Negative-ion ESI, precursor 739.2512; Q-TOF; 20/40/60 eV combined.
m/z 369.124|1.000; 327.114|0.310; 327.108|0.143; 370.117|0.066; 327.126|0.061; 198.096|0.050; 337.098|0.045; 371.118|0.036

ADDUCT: [2M-H]-
NEUTRAL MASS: 370.1295
FORMULA: C17H23ClN2O5
PRECURSOR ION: C34H45Cl2N4O10-
